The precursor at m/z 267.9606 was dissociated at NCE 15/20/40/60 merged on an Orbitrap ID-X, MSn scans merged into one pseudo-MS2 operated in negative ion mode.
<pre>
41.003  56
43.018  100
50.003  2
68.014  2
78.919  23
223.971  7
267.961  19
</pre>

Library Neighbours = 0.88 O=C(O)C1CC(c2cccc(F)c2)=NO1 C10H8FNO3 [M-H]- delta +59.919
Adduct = [M-H]-
Neutral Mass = 268.9688
Formula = C10H8BrNO3
Groups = carboxylic acid; benzene ring; aryl bromide
Smiles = O=C(O)C1CC(c2cccc(Br)c2)=NO1
